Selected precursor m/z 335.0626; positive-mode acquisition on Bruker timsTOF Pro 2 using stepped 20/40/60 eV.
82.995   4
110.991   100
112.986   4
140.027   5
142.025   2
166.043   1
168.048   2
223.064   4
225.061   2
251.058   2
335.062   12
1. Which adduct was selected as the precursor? [M+H]+
2. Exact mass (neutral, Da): 334.0543
3. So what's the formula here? C16H15ClN2O2S
4. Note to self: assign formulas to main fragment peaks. 223.064 C11H12ClN2O+, 140.027 C7H7ClN+, 110.991 C5H3OS+, 82.995 C4H3S+
5. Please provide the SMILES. CN(C(=O)c1cccs1)C1CCN(c2ccccc2Cl)C1=O
